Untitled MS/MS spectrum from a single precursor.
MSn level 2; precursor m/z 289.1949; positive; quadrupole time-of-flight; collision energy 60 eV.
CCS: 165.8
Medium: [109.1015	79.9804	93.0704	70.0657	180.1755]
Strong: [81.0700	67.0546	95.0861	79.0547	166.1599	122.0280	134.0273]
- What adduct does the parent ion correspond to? [M+H]+
- Determine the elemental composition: C14H28N2O2S
- SMILES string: C1CCCCCC12CCCN(CCCS(N)(=O)=O)C2
- Name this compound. 3-{2-azaspiro[5.6]dodecan-2-yl}propane-1-sulfonamide
